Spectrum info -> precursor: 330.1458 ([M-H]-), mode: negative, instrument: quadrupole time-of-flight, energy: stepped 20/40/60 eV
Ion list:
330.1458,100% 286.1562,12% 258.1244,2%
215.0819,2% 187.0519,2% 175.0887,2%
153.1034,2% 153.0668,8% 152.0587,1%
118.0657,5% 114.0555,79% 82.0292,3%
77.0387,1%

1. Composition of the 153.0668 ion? C7H9N2O2-
2. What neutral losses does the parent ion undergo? CO2 (carbon dioxide) to 286.1562
3. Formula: C17H21N3O4
4. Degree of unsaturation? 9
5. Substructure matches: carboxylic acid, amide, urea, benzene ring, pyrrolidine
6. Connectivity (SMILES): O=C(O)C1CCCN1C(=O)CN1CCC(c2ccccc2)NC1=O
